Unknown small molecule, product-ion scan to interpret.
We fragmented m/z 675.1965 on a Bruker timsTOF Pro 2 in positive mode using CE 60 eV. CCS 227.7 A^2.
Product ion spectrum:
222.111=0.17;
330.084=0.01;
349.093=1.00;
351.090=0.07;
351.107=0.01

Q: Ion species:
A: [2M+Na]+
Q: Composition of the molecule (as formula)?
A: C15H19ClN2O4
Q: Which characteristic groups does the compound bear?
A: carboxylic acid, amide, piperidine, aryl chloride
Q: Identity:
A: (2R,5S)-5-[1-(4-chloro-1H-pyrrole-2-carbonyl)piperidin-4-yl]oxolane-2-carboxylic acid
Q: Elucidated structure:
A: O=C(O)C1CCC(C2CCN(C(=O)c3cc(Cl)c[nH]3)CC2)O1
